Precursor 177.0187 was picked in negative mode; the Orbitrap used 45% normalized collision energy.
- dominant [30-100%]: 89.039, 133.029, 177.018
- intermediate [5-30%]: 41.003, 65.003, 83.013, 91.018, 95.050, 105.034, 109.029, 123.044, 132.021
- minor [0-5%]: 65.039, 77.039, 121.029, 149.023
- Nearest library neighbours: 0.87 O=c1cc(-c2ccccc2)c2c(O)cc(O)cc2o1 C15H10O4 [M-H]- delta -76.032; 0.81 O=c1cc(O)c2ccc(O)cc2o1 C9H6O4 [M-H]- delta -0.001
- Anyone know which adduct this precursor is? [M-H]-
- Possible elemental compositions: C4H7ClN4O2 (+1.3 ppm), C9H6O4 (-3.6 ppm), C10H7FS (+4.1 ppm); 4 CHNOPSFCl formulas within 5 ppm
- What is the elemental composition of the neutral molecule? C9H6O4
- Losses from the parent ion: CO (carbon monoxide) to 149.023
- Which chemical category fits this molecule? Phenylpropanoids and polyketides / Coumarins and derivatives
- Structural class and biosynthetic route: Shikimates and Phenylpropanoids > Coumarins
- Best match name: 5,7-Dihydroxycoumarin
- Best-matching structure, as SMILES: O=c1ccc2c(O)cc(O)cc2o1
